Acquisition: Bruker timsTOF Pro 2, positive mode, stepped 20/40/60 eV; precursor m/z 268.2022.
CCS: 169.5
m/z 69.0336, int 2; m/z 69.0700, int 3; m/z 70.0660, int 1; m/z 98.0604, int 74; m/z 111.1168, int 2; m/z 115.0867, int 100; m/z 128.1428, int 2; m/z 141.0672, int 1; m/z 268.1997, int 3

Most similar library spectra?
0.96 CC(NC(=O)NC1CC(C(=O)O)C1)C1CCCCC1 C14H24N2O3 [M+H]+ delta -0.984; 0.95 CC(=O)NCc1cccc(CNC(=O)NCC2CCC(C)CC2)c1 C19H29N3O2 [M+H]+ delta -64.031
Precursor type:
[M+H]+
What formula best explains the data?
C14H25N3O2
Precursor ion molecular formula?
C14H26N3O2+
Give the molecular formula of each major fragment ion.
115.0867 C5H11N2O+; 98.0604 C5H8NO+; 69.0700 C5H9+
In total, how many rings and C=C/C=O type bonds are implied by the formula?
4
Detected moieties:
lactam; urea
Assigned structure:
O=C1CC(CNC(=O)NCC2CCCCCC2)CN1
